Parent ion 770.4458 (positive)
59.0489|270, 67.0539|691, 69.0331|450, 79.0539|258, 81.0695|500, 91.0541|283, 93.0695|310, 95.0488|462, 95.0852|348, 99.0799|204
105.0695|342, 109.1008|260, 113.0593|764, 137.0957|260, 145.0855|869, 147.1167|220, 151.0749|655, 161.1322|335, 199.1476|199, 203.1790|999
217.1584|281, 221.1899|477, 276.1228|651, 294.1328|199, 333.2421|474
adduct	[M+H]+
formula	C43H63NO11
rdbe	13
class	Milbemycins
smiles	COC1CC(OC2C(C)=CCC3CC(CC4(CCC(C)C(C5CCCCC5)O4)O3)OC(=O)C3C=C(C)C(=NO)C4OCC(=CC=CC2C)C34O)OC(C)C1O
name	selamectin
instrument	Orbitrap ID-X
collision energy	merged NCE 20/30/60
